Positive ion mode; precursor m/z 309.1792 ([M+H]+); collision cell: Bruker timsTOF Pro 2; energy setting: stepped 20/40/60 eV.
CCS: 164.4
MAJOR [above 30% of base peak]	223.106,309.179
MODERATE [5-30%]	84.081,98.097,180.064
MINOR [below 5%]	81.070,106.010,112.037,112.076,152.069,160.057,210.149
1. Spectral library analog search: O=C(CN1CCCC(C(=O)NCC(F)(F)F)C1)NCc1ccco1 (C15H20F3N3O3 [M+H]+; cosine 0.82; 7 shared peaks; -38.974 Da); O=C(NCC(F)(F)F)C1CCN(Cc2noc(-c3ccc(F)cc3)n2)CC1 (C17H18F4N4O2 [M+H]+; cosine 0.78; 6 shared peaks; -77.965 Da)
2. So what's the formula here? C14H23F3N2O2
3. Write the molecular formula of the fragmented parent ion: C14H24F3N2O2+
4. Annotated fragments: 223.106 C9H14F3N2O+, 180.064 C7H9F3NO+, 112.037 C3H5F3N+, 98.097 C6H12N+, 84.081 C5H10N+
5. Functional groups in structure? amide, tertiary amine, piperidine, trifluoromethyl
6. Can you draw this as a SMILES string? O=C(NCC(F)(F)F)C1CCCN(CCC2CCCO2)C1
